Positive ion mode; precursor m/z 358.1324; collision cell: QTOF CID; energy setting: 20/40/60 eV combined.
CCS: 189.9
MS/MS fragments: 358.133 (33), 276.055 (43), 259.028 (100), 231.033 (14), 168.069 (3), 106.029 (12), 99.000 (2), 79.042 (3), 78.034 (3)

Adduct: [M+H]+
Candidate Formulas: C9H20F5N5O2S (-1.9 ppm), C19H20ClN3O2 (+2.0 ppm), C9H17F6N5O3 (+4.4 ppm), C15H26Cl2FNO3 (-6.3 ppm), C17H19ClF3N3 (+8.9 ppm); 72 CHNOPSFCl formulas within 10 ppm
Formula: C19H20ClN3O2
Smiles: C(=O)(Nc1ccc(Cl)c(C(=O)NC2CCCCC2)c1)c1ccncc1
